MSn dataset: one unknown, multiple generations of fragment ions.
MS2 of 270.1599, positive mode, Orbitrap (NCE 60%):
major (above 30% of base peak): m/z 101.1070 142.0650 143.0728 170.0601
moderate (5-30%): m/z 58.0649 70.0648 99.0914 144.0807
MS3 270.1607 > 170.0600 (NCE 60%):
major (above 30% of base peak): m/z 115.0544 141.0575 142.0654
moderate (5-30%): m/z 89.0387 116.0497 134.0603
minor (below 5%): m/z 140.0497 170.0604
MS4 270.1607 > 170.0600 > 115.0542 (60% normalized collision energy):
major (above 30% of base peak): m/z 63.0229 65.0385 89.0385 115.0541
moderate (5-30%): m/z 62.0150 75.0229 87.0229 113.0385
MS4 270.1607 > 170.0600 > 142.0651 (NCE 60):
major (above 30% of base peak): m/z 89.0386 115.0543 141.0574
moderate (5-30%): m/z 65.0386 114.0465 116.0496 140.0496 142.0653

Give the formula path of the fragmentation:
C16H20N3O+ -(C5H12N2)-> C11H8NO+ -(C2HNO)-> C9H7+
C16H20N3O+ -(C5H12N2)-> C11H8NO+ -(CO)-> C10H8N+
- Note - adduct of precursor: [M+H]+
- Formula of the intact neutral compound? C16H19N3O
- Resolved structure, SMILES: CN1CCN(C(=O)Cc2cccc3ncccc23)CC1
